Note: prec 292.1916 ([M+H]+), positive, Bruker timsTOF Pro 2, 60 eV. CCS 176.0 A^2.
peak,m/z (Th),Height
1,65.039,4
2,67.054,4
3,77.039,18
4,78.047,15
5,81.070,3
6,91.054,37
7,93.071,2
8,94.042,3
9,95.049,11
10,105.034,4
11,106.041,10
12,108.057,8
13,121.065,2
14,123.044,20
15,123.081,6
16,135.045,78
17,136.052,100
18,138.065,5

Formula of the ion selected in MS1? C17H26NO3+
Propose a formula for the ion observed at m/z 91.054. C7H7+
What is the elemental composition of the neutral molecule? C17H25NO3
Contained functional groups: amide; methoxy; benzene ring
Compound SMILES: COc1cc(C)ccc1OCC(=O)NC1CCCCCC1
